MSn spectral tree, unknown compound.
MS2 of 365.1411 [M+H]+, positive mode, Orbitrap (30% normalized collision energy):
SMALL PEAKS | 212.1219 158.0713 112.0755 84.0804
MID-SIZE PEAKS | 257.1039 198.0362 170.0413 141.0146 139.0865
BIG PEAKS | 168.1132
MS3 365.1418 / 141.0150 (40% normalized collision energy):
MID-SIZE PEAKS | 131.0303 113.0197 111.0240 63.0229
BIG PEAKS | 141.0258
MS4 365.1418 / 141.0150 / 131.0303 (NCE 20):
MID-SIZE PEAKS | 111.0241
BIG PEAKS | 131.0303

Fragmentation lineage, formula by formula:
C17H19F2N4O3+, minus C10H16N4O2 gives C7H3F2O+
formula	C17H18F2N4O3
smiles	Cc1noc(C2CCCN(C(=O)CNC(=O)c3ccc(F)c(F)c3)C2)n1
